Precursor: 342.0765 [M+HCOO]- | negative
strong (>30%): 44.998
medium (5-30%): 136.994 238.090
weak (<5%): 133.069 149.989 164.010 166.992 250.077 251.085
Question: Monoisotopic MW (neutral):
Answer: 297.0783
Question: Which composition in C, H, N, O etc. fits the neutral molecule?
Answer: C12H15N3O4S
Question: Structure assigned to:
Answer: NBDHEX
Question: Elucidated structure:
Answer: O=[N+]([O-])c1ccc(SCCCCCCO)c2nonc12
Question: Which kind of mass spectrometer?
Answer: Orbitrap ID-X
Question: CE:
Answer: NCE 20
